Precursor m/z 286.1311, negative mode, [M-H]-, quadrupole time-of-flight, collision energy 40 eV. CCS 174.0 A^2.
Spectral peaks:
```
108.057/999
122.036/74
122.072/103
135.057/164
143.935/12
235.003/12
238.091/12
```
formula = C14H17N5O2
smiles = Cc1cnccc1C(=O)NCC1CCOC1c1ncn[nH]1
name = 3-methyl-N-{[(2S,3S)-2-(1H-1,2,4-triazol-5-yl)oxolan-3-yl]methyl}pyridine-4-carboxamide
